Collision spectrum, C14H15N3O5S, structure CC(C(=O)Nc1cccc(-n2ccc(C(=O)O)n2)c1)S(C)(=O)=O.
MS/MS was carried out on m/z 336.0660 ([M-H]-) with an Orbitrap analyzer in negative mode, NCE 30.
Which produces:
BEGIN PEAKS
184.052 [100] <C10H6N3O->;
107.017 [27] <C3H7O2S->;
78.986 [10] <CH3O2S->;
158.072 [3] <C9H8N3->
END PEAKS
